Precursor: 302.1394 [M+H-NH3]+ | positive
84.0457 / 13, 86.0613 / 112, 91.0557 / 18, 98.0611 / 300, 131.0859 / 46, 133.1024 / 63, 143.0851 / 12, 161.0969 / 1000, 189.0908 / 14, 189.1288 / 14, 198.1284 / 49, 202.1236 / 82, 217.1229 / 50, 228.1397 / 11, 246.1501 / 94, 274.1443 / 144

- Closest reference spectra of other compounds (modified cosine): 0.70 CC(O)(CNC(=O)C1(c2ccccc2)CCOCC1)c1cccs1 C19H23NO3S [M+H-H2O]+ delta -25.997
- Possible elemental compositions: C14H23FN2O5 (-1.3 ppm), C17H22N2O4 (+2.2 ppm), C17H22F4O (-6.3 ppm); 34 CHNOPSFCl formulas within 10 ppm
- Formula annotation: C17H22N2O4
- Which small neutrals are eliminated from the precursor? CO (carbon monoxide) to 274.1443
- What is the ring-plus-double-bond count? 8
- Report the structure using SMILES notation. NC(=O)C1(NC(=O)COc2ccc3c(c2)CCCC3)CC(O)C1
- Known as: (1s,3s)-3-hydroxy-1-[2-(5,6,7,8-tetrahydronaphthalen-2-yloxy)acetamido]cyclobutane-1-carboxamide
- Which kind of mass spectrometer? Bruker timsTOF Pro 2
- CE: 20 eV
- Collision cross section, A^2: 176.2
